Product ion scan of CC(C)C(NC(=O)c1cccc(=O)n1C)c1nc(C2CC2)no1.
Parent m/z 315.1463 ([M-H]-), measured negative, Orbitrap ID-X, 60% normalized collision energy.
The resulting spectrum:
mz,intensity,formula
41.9981,999,CNO-
80.0263,64,
81.0342,41,C5H5O-
108.0451,450,C6H6NO-
136.0513,61,C6H6N3O-
139.0509,69,C6H7N2O2-
